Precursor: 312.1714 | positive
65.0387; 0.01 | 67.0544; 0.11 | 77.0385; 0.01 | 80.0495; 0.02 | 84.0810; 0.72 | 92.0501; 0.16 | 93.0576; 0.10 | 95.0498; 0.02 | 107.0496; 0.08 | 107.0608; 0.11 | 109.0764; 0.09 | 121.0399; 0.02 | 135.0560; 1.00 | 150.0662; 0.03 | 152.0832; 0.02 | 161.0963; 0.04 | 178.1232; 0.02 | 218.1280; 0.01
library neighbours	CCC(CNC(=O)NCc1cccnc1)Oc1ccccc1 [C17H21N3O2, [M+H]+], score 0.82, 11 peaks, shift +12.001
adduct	[M+H]+
neutral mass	311.1634
formula	C18H21N3O2
groups	urea; benzene ring; pyridine
smiles	O=C(NCc1cccnc1)NC1CCCC1Oc1ccccc1
instrument	Bruker timsTOF Pro 2
collision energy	40 eV
ccs	168.2
